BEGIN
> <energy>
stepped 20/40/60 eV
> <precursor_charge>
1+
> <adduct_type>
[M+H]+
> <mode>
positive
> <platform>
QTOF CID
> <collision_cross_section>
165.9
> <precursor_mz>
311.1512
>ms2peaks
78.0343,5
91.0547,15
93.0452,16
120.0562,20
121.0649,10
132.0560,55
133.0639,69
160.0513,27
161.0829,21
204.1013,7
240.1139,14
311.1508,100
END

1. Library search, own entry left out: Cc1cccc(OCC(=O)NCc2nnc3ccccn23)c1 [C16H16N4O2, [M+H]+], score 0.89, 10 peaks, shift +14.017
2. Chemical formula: C17H18N4O2
3. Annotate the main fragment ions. 160.0513 C8H6N3O+; 133.0639 C9H9O+; 132.0560 C7H6N3+
4. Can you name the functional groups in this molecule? amide; benzene ring; pyridine
5. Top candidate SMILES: Cc1ccc(OCC(=O)N(C)Cc2nnc3ccccn23)cc1
